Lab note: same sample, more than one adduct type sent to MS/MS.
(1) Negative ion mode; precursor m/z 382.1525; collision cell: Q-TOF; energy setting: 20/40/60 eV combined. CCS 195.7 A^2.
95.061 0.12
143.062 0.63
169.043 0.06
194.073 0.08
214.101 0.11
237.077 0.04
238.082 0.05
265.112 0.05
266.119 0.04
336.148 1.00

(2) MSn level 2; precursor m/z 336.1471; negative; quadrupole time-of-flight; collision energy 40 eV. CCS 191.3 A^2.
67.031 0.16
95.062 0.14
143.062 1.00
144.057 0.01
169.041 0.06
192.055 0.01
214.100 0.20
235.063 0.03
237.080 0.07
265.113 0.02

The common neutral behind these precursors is 337.1543 from 382.1525 as [M+HCOO]-; 337.1544 from 336.1471 as [M-H]-.
- Provide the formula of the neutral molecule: C18H19N5O2
- Major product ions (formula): from the [M+HCOO]- precursor, 336.148 C18H18N5O2-, 265.112 C15H13N4O-, 194.073 C12H8N3-, 143.062 C9H7N2-, 95.061 C5H7N2-
- Which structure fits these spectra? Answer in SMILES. CCNC(=O)c1cc(NC(=O)c2cnn(CC)c2)nc2ccccc12
